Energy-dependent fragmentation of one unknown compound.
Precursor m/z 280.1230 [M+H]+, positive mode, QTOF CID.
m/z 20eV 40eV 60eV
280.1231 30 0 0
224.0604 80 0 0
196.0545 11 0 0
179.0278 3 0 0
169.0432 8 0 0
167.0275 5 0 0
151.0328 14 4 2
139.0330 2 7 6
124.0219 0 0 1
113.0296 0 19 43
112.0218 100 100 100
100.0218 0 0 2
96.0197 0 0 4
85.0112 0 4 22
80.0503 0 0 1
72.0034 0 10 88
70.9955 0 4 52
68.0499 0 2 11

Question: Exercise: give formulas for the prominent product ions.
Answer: 224.0604 C8H10N5OS+, 113.0296 C5H7NS+, 112.0218 C5H6NS+
Question: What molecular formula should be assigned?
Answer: C12H17N5OS
Question: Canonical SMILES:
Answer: Cc1csc(CNC(=O)c2cn(C(C)(C)C)nn2)n1
